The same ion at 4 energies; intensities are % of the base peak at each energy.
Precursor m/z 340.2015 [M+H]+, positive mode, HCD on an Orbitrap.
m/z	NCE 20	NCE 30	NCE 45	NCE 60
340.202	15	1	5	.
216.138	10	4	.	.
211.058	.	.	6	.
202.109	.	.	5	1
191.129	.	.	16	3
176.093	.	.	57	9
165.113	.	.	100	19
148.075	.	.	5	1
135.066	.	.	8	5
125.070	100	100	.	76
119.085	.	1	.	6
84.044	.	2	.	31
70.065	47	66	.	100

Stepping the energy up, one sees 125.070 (C6H9N2O+) lose its lead to 70.065 (C4H8N+).
FRAGMENTS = 191.129 C12H17NO+, 176.093 C10H12N2O+, 125.070 C6H9N2O+, 84.044 C4H6NO+, 70.065 C4H8N+
FORMULA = C20H25N3O2
SMILES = Cc1cccc(CCC(=O)N2CCC(Oc3cc(C)nc(C)n3)C2)c1
